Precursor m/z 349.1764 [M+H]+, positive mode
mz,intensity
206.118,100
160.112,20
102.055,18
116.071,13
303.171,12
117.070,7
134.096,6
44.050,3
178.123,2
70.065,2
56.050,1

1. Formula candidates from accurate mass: C15H25FN2O6 (-1.6 ppm), C18H24N2O5 (+1.7 ppm), C16H26F2N2O2S (+2.3 ppm), C21H23F3O (-2.8 ppm); 28 CHNOPSFCl formulas within 5 ppm
2. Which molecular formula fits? C18H24N2O5
3. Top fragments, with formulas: 206.118 C12H16NO2+; 160.112 C11H14N+; 102.055 C4H8NO2+
4. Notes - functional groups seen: carboxylic acid, amide, secondary amine, benzene ring, pyrrolidine
5. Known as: Enalaprilat
6. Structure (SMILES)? CC(NC(CCc1ccccc1)C(=O)O)C(=O)N1CCCC1C(=O)O
7. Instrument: Orbitrap ID-X
8. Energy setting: NCE 30%
